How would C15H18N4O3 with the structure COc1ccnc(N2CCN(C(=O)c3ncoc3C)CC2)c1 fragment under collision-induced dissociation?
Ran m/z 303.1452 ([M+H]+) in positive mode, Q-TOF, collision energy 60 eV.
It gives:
68.014 (I=16) C3H2NO+
93.021 (I=8)
107.061 (I=4) C6H7N2+
108.045 (I=36) C6H6NO+
108.069 (I=15) C6H8N2+
109.041 (I=55) C5H5N2O+
110.024 (I=100) C5H4NO2+
135.056 (I=4) C7H7N2O+
136.063 (I=5) C7H8N2O+
137.071 (I=5) C7H9N2O+
149.072 (I=6) C8H9N2O+
151.087 (I=33) C8H11N2O+
